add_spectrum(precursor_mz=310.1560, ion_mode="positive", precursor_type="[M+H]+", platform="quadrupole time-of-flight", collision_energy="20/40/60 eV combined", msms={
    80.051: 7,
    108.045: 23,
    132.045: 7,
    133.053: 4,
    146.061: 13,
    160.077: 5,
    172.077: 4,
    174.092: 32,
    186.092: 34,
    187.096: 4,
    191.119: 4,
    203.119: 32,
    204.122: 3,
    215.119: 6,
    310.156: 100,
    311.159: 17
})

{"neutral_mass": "309.1477", "formula": "C18H19N3O2", "smiles": "Oc1cccnc1CN1CCCC(c2nc3ccccc3o2)C1"}
